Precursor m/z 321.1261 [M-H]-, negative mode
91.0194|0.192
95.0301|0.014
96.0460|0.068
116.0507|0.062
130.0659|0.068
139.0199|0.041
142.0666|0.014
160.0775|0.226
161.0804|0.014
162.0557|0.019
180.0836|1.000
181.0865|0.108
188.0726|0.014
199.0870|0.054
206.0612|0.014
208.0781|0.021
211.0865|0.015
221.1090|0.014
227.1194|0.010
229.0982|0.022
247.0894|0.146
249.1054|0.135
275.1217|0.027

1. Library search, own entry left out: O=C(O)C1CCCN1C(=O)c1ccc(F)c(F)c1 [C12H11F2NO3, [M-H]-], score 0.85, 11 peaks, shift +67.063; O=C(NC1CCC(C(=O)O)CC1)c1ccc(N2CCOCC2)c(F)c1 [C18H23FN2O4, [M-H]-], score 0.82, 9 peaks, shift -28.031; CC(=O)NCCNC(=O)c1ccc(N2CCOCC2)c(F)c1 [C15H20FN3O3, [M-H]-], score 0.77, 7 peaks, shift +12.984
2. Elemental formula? C16H19FN2O4
3. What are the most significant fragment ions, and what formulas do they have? 249.1054 C13H14FN2O2-, 247.0894 C13H12FN2O2-, 180.0836 C10H11FNO-
4. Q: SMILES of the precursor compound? O=C(O)C1CCCN1C(=O)c1ccc(N2CCOCC2)c(F)c1
5. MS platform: Bruker timsTOF Pro 2
6. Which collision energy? 40 eV
7. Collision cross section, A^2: 183.5
